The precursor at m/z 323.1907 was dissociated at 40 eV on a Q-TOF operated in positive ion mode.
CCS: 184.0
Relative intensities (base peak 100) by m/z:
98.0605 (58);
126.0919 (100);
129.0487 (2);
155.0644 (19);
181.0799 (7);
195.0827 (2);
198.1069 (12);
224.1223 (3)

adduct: [M+H]+
formula: C16H26N4OS
smiles: Cc1nc(N2CCN(CCNC(=O)C3CCC3)CC2)sc1C
